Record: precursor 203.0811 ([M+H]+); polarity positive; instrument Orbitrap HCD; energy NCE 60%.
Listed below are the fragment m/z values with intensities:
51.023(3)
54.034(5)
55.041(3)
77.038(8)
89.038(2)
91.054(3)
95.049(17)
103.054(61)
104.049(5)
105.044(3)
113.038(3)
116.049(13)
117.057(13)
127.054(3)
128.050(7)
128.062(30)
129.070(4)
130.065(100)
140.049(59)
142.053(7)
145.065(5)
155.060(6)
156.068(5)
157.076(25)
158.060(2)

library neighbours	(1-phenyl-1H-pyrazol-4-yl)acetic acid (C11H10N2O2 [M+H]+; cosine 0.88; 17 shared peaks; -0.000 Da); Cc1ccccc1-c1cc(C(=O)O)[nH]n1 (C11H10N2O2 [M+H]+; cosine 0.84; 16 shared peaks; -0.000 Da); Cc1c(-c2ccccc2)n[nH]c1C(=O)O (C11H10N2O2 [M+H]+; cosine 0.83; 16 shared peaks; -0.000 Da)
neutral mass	202.0742
formula	C11H10N2O2
fragments	157.076 C10H9N2+; 156.068 C10H8N2+; 155.060 C10H7N2+; 142.053 C9H6N2+; 140.049 C10H6N+; 128.050 C9H6N+; 77.038 C6H5+
smiles	O=C(O)Cc1cn[nH]c1-c1ccccc1
